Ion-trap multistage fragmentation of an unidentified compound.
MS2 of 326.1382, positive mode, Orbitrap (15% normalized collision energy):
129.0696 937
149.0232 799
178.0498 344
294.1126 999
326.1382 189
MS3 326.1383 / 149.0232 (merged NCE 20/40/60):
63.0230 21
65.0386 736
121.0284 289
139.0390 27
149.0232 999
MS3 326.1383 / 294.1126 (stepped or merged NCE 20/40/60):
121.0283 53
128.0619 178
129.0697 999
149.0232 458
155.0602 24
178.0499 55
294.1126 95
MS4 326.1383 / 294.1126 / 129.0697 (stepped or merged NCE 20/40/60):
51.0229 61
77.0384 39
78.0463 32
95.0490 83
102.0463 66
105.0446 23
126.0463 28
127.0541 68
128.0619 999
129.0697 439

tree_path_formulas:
C19H20NO4+, minus C11H15NO gives C8H5O3+
C19H20NO4+, minus CH4O gives C18H16NO3+, minus C8H7NO3 gives C10H9+
Adduct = [M+H]+
Formula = C19H19NO4
Smiles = COC1(CNC(=O)c2ccc3c(c2)OCO3)Cc2ccccc2C1
